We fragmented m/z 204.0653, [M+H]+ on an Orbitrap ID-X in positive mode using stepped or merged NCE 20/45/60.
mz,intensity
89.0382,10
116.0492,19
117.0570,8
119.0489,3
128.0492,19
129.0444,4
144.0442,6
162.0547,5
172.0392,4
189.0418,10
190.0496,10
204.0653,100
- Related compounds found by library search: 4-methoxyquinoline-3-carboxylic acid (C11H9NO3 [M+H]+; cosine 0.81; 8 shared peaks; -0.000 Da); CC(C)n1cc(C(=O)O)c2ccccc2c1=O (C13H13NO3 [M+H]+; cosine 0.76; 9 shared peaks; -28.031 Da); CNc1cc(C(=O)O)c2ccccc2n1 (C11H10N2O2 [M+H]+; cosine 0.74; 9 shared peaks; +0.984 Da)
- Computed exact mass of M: 203.0582
- Chemical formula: C11H9NO3
- Calculated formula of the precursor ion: C11H10NO3+
- What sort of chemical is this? Organoheterocyclic compounds / Quinolines and derivatives
- Elucidated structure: COc1cc(C(=O)O)c2ccccc2n1
